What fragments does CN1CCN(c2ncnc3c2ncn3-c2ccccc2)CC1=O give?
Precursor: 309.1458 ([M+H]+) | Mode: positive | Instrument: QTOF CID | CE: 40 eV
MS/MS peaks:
195.0674 = 9 = C11H7N4+
197.0826 = 15 = C11H9N4+
211.0973 = 11
224.0936 = 96 = C12H10N5+
238.1093 = 100 = C13H12N5+
252.0890 = 7 = C13H10N5O+
252.1251 = 22 = C14H14N5+
309.1464 = 54 = C16H17N6O+
